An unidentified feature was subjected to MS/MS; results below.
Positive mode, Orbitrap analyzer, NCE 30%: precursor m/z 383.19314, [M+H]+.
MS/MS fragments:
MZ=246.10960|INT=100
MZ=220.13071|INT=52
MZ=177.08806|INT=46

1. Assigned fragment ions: 246.10960 C10H12N7O+, 220.13071 C9H14N7+, 177.08806 C7H9N6+
2. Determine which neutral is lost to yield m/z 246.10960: C8H11NO
3. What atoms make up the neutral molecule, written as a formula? C18H22N8O2
4. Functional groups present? urea, benzene ring, piperazine, pyrimidine
5. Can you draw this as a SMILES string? CCOc1ccc(NC(=O)N2CCN(c3ncnc4c3nnn4C)CC2)cc1
